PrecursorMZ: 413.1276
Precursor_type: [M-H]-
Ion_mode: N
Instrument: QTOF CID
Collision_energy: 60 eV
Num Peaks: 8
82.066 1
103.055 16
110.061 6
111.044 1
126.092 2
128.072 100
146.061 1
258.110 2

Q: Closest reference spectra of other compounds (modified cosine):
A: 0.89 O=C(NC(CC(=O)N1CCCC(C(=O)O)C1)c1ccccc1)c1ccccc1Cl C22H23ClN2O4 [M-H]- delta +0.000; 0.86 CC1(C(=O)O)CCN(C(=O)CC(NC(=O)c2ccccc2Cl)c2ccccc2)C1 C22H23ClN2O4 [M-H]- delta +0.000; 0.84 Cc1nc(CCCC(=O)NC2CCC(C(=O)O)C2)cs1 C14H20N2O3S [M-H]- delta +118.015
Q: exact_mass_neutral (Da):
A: 414.1346
Q: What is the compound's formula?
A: C22H23ClN2O4
Q: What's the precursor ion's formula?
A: C22H22ClN2O4-
Q: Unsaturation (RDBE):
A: 12
Q: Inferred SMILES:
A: O=C(CC(NC(=O)c1ccccc1Cl)c1ccccc1)NC1CCC(C(=O)O)C1
